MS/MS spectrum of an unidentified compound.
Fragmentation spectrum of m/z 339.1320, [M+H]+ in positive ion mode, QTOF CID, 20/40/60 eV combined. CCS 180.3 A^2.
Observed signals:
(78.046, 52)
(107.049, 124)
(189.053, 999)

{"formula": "C17H17F3N2O2", "name": "2-phenyl-2-({[4-(2,2,2-trifluoroethoxy)phenyl]methyl}amino)acetamide", "smiles": "NC(=O)C(NCc1ccc(OCC(F)(F)F)cc1)c1ccccc1"}
